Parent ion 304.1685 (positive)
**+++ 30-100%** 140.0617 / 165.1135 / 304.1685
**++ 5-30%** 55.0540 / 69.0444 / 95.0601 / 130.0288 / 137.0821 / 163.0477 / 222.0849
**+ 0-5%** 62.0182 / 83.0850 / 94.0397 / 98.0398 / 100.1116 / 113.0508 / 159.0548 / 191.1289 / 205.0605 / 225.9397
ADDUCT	[M+H]+
FORMULA	C14H18FN7
GROUPS	piperazine, pyrimidine, aryl fluoride
SMILES	CCNc1ccnc(N2CCN(c3ncc(F)cn3)CC2)n1
NAME	N-ethyl-2-[4-(5-fluoropyrimidin-2-yl)piperazin-1-yl]pyrimidin-4-amine
INSTRUMENT	Orbitrap ID-X
COLLISION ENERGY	NCE 20/45/60 merged
